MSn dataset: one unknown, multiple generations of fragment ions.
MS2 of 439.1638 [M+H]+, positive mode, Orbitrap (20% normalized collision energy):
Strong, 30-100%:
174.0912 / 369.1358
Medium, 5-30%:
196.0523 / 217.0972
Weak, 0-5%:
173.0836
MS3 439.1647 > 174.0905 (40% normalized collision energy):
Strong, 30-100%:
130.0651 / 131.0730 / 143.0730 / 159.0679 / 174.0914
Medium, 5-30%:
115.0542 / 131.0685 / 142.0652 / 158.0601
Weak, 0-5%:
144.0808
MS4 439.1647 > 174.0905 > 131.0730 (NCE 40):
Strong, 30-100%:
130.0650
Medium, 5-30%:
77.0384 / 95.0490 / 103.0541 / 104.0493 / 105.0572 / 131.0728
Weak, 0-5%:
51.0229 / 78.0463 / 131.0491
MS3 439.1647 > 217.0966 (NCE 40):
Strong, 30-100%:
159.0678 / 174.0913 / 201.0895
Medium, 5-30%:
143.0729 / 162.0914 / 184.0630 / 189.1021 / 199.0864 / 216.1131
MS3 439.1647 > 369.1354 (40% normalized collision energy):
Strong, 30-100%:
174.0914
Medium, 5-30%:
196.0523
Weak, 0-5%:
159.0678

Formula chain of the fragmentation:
C22H24ClN6O2+ -(C11H12ClN5O)-> C11H12NO+ -(C2H3O)-> C9H9N+
{"formula": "C22H23ClN6O2", "smiles": "COc1ccc2[nH]cc(CCNC(=O)CC(Cn3cnnn3)c3ccc(Cl)cc3)c2c1"}
